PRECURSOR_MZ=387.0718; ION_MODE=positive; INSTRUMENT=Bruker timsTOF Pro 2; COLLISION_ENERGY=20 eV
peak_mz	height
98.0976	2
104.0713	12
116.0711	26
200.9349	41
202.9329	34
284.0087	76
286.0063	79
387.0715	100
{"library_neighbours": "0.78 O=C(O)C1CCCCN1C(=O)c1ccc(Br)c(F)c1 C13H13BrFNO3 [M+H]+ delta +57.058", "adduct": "[M+H]+", "neutral_mass": "386.0641", "formula": "C16H20BrFN2O3", "precursor_ion": "C16H21BrFN2O3+", "fragments": "284.0087 C12H12BrFNO+; 200.9349 C7H3BrFO+; 116.0711 C5H10NO2+; 104.0713 C4H10NO2+", "smiles": "CCN(CC(=O)O)C1CCN(C(=O)c2cc(F)ccc2Br)CC1", "name": "2-{[1-(2-bromo-5-fluorobenzoyl)piperidin-4-yl](ethyl)amino}acetic acid"}
